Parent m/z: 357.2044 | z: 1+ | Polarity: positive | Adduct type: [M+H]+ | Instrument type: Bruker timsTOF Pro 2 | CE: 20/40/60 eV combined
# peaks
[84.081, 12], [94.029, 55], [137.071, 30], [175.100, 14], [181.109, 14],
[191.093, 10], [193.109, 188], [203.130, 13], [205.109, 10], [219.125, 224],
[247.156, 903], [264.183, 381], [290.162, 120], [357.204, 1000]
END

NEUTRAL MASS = 356.1961
PRECURSOR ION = C18H25N6O2+
FORMULA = C18H24N6O2
SMILES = C1CC(NC(=O)c2ccc[nH]2)CN(c2cc(N3CCOCC3)ncn2)C1
